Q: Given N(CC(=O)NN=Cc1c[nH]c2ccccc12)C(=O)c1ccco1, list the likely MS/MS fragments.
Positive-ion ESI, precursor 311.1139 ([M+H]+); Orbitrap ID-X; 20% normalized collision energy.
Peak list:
95.0127;6, 124.0393;14, 143.0605;5, 145.0761;8, 152.0344;11, 160.0870;100, 311.1147;7
